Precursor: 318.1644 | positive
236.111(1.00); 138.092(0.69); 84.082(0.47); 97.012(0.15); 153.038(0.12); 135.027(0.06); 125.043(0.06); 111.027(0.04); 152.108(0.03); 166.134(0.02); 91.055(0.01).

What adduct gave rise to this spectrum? [M+H]+
Candidate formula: C17H23N3OS
Q: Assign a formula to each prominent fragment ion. 236.111 C13H18NOS+, 153.038 C8H9OS+, 138.092 C8H12NO+, 97.012 C5H5S+, 84.082 C5H10N+
What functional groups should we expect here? amide, pyrrolidine, thiophene, pyrazole
In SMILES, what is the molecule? Cc1cnn(CC2CCCN2C(=O)CCCc2cccs2)c1
Instrument: Bruker timsTOF Pro 2
Energy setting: 40 eV
Collision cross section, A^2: 172.0
